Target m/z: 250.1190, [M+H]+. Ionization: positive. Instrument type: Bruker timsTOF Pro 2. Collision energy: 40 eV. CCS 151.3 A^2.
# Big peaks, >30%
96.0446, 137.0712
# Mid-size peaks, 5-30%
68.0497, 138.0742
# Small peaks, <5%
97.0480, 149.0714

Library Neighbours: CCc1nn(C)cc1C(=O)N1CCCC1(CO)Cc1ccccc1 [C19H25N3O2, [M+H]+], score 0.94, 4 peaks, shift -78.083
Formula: C12H15N3O3
Fragments: 137.0712 C7H9N2O+, 96.0446 C5H6NO+, 68.0497 C4H6N+
Groups: lactone; methoxy; tertiary amine; pyrimidine
Smiles: COc1ncnc2c1CN(C1CCOC1=O)CC2
